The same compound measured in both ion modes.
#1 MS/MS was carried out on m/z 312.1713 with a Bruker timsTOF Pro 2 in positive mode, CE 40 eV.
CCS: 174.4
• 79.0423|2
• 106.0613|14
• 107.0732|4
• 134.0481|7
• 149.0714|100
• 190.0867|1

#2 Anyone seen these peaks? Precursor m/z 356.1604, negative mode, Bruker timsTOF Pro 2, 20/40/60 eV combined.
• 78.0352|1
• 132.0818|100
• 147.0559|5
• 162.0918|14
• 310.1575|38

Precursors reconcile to 311.1640 from 312.1713 as [M+H]+; 311.1622 from 356.1604 as [M+HCOO]-.
Q: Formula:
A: C18H21N3O2
Q: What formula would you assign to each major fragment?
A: from the [M+H]+ precursor, 149.0714 C8H9N2O+, 134.0481 C7H6N2O+, 107.0732 C7H9N+
Q: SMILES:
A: CC(NC(=O)N1CCOCC1c1ccccc1)c1cccnc1
Q: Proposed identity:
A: 3-phenyl-N-[1-(pyridin-3-yl)ethyl]morpholine-4-carboxamide
